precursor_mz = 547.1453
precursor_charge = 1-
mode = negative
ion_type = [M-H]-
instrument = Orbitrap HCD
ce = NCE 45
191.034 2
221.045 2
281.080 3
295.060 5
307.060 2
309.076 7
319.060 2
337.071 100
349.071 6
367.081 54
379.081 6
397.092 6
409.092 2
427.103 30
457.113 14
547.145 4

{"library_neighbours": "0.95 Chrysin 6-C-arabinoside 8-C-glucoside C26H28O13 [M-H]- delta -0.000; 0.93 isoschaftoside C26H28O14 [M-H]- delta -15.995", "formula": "C26H28O13", "precursor_ion": "C26H27O13-", "fragments": "457.113 C23H21O10-; 427.103 C22H19O9-; 367.081 C20H15O7-; 337.071 C19H13O6-; 309.076 C18H13O5-", "class": "Phenylpropanoids and polyketides > Flavonoids > Flavonoid glycosides", "np_class": "Shikimates and Phenylpropanoids; Flavonoids; Flavones", "smiles": "O=c1cc(-c2ccccc2)oc2c(C3OCC(O)C(O)C3O)c(O)c(C3OC(CO)C(O)C(O)C3O)c(O)c12", "name": "Chrysin 6-C-glucoside 8-C-arabinoside", "main_family": "Lamiaceae"}
